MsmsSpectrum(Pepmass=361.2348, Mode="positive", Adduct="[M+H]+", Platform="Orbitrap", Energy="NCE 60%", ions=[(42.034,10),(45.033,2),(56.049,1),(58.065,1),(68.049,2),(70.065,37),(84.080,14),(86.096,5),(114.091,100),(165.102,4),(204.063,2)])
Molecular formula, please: C18H28N6O2. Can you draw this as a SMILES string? O1CCN(CCn2cc(NC(=O)c3cn(C)nc3C(C)(C)C)cn2)CC1.
